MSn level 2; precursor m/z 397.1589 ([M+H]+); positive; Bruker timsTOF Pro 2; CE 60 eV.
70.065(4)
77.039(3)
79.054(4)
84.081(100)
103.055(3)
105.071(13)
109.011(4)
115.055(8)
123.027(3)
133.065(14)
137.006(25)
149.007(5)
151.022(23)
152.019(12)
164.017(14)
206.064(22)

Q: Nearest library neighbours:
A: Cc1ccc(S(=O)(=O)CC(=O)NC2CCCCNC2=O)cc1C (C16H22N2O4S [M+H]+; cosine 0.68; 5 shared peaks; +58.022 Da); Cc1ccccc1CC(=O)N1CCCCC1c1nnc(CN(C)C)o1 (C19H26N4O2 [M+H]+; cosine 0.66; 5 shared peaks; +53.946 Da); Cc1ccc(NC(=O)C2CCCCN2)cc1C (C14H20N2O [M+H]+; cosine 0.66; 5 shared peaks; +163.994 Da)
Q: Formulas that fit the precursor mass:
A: C22H24N2O3S (+2.2 ppm), C18H28Cl2F2N2O (-7.7 ppm), C13H25ClF4N4O3 (-8.9 ppm); 133 CHNOPSFCl formulas within 10 ppm
Q: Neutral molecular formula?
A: C22H24N2O3S
Q: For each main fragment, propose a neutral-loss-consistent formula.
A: 206.064 C11H12NOS+; 164.017 C8H6NOS+; 152.019 C7H6NOS+; 151.022 C8H7OS+; 137.006 C7H5OS+; 133.065 C9H9O+; 105.071 C8H9+; 84.081 C5H10N+
Q: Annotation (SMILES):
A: O=C(NC1c2ccccc2CC1O)c1ccccc1SCC(=O)N1CCCC1
